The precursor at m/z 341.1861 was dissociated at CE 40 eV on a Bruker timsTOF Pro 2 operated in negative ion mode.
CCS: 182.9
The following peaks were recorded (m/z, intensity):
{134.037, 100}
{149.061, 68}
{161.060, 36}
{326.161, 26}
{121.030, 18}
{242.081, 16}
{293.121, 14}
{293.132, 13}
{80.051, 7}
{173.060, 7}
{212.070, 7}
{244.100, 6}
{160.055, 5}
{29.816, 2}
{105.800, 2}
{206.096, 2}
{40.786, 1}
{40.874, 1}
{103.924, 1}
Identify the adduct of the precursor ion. [M-H]-. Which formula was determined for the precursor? C20H25N2O3-. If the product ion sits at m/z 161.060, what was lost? C10H16N2O. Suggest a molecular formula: C20H26N2O3. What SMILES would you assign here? c1c[nH]c(C(=O)N2CCCCC2CCc2ccc(OC)c(OC)c2)c1.
